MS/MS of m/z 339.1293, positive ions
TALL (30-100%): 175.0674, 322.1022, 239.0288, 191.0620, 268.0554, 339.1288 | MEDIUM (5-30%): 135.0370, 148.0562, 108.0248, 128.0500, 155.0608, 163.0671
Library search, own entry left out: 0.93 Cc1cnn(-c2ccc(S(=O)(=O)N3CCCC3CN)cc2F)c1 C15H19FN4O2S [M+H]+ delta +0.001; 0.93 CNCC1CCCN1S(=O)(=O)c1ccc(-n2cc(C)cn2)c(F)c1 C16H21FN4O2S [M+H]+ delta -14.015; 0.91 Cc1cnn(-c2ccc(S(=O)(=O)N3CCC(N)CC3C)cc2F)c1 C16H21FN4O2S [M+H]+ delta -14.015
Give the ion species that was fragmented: [M+H]+
Top-ranked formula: C15H19FN4O2S
Give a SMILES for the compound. Cc1cnn(-c2ccc(S(=O)(=O)N3CCC(N)CC3)cc2F)c1
Which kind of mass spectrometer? Bruker timsTOF Pro 2
Collision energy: 20/40/60 eV combined
Collision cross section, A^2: 184.5
